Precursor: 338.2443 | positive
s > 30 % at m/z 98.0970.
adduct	[M+H]+
candidate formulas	C18H31N3O3 (+1.4 ppm), C16H33F2N3S (+2.1 ppm), C17H36ClNO3 (-4.0 ppm), C16H28FN7 (-5.9 ppm), C11H28FN9O2 (+6.0 ppm); 16 CHNOPSFCl formulas within 10 ppm
formula	C18H31N3O3
fragments	98.0970 C6H12N+
smiles	CC1CCCN1CC(=O)N(C)C1CCN(C(=O)C2CCOCC2)C1
instrument	Bruker timsTOF Pro 2
collision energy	40 eV
ccs	184.3
